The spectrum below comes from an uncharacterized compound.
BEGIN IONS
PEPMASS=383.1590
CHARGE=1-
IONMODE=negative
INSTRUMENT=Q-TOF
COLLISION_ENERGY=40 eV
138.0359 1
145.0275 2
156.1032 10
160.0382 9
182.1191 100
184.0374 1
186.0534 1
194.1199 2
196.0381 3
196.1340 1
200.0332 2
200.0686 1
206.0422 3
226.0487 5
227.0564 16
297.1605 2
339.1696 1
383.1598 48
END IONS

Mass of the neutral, [M-H]- basis: 383.1590 + 1.0073 = 384.1663 Da
Searched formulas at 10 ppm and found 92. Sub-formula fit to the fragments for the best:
C19H23F3N2O3 +0.5 ppm, 100%
C17H20N8O3 +1.1 ppm, 100%
C17H28N4O2S2 +2.4 ppm, 99%
C15H30FN2O4PS +3.9 ppm, 100%
Coverage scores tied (C19H23F3N2O3, C17H20N8O3); formula set to C19H23F3N2O3 (+0.5 ppm, RDBE 8).
Annotated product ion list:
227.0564 C11H8F3NO-, loss of C8H14NO2
226.0487 C11H7F3NO-, loss of C8H15NO2
182.1191 C10H16NO2-, loss of C9H6F3NO
160.0382 C7H5F3N-, loss of C12H17NO3
156.1032 C8H14NO2-, loss of C11H8F3NO
Hit: 3-(1-{2-oxo-1-[4-(trifluoromethyl)phenyl]pyrrolidin-3-yl}piperidin-3-yl)propanoic acid, C19H23F3N2O3, O=C(O)CCC1CCCN(C2CCN(c3ccc(C(F)(F)F)cc3)C2=O)C1
Stereoisomers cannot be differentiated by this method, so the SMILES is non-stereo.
